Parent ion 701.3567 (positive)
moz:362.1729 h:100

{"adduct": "[2M+Na]+", "formula": "C21H25NO3", "fragments": "362.1729 C21H25NNaO3+", "rdbe": "10", "instrument": "Bruker timsTOF Pro 2", "collision_energy": "20/40/60 eV combined", "ccs": "269.8"}
